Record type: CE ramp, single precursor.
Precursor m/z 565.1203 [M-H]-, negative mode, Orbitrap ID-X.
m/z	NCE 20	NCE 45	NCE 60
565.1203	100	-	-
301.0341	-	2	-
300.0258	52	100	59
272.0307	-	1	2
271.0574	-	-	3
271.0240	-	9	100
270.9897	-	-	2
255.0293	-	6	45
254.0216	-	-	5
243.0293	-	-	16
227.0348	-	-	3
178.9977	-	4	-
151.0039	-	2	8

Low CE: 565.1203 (C25H25O15-) most intense. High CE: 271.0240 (C14H7O6-) most intense.
{"fragments": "300.0258 C15H8O7-, 271.0240 C14H7O6-, 255.0293 C14H7O5-", "formula": "C25H26O15", "np_class": "Shikimates and Phenylpropanoids; Flavonoids", "smiles": "O=c1c(OC2OC(CO)C(O)C2OC2OCC(O)C(O)C2O)c(-c2ccc(O)c(O)c2)oc2cc(O)cc(O)c12", "name": "Quercetin 3-xylosyl-(1->2)-alpha-L-arabinofuranoside"}
